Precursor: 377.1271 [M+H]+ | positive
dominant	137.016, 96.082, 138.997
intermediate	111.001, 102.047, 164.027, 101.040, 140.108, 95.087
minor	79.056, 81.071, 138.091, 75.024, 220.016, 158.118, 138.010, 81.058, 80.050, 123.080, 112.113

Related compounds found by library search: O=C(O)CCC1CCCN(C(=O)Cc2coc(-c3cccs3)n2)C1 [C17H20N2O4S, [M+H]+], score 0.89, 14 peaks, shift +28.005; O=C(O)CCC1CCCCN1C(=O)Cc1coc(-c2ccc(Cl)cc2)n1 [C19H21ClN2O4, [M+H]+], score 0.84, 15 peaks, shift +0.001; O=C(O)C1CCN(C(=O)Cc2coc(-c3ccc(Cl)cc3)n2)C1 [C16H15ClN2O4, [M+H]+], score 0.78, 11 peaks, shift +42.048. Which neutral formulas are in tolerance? C19H21ClN2O4 (+2.2 ppm), C10H20N10O2S2 (-3.7 ppm), C20H24O3S2 (+8.3 ppm), C19H18F2N2O4 (-9.7 ppm); 130 CHNOPSFCl formulas within 10 ppm. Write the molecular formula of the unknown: C19H21ClN2O4. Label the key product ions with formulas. 164.027 C9H7ClN+; 111.001 C6H4Cl+; 96.082 C6H10N+. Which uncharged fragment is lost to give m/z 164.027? C10H15NO4. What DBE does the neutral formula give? 10. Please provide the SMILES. c1cc(-c2nc(CC(=O)N3CCCC(CCC(=O)O)C3)co2)ccc1Cl. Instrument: Bruker timsTOF Pro 2. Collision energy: 60 eV. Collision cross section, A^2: 191.0.
